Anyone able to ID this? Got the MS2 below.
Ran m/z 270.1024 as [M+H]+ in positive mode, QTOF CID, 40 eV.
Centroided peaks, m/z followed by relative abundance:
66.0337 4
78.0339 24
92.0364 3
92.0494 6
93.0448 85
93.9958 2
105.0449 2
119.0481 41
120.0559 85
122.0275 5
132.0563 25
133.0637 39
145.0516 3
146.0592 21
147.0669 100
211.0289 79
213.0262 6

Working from [M+H]+: M = 270.1024 - 1.0073 = 269.0951 Da.
formula_candidates=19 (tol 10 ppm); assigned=C10H15N5O2S; error=+1.8 ppm; rdbe=6
Peak-by-peak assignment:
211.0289 C7H7N4O2S+, loss of C3H9N
147.0669 C7H7N4+, loss of C3H9NO2S
132.0563 C7H6N3+, loss of C3H10N2O2S
122.0275 C3H8NO2S+, loss of C7H8N4
120.0559 C6H6N3+, loss of C4H10N2O2S
Substructures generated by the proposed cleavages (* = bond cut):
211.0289 *S(=O)(=O)NCc1nnc2ccccn12
147.0669 *NCc1nnc2ccccn12
132.0563 *Cc1nnc2ccccn12
122.0275 *S(=O)(=O)N(C)CC
Answer: C10H15N5O2S, n12ccccc1nnc2CNS(=O)(=O)N(C)CC
Heads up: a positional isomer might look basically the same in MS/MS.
